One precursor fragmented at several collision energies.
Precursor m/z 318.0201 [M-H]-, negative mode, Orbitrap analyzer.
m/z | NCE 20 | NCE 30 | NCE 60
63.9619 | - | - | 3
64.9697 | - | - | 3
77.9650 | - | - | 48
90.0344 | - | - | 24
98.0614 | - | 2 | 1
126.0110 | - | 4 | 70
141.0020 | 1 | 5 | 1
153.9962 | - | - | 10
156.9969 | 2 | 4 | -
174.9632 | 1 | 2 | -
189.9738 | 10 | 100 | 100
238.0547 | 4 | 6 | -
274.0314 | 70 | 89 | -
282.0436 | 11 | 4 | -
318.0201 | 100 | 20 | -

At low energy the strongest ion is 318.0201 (C12H13ClNO5S-), but at high energy 189.9738 (C6H5ClNO2S-) outgrows it.
- What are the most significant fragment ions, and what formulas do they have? 282.0436 C12H12NO5S-; 274.0314 C11H13ClNO3S-; 189.9738 C6H5ClNO2S-; 90.0344 C6H4N-; 77.9650 NO2S-
- What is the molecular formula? C12H14ClNO5S
- Structure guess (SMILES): O=C(O)C1(O)CCCN(S(=O)(=O)c2ccccc2Cl)C1
